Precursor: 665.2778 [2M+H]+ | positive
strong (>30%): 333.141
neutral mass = 332.1336
formula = C18H18F2N2O2
precursor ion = C36H37F4N4O4+
fragments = 333.141 C18H19F2N2O2+
instrument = Bruker timsTOF Pro 2
collision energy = 20 eV
ccs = 258.3
